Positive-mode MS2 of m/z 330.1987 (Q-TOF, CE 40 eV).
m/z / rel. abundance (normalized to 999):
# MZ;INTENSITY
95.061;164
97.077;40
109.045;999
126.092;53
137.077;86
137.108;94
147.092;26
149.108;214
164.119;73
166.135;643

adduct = [M+H]+
formula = C19H24FN3O
smiles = CC(Cc1cccc(F)c1)C(=O)N1CCC(Cc2cnn(C)c2)C1
